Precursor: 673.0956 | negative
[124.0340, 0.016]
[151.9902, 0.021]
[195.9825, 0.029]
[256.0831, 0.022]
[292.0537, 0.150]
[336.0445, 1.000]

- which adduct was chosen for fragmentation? [2M-H]-
- Molecular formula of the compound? C16H13ClFNO4
- Inferred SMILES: COc1ccc(CC(=O)Nc2ccc(C(=O)O)c(Cl)c2)cc1F
- MS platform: Bruker timsTOF Pro 2
- CE: 40 eV
- Collision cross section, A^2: 251.0
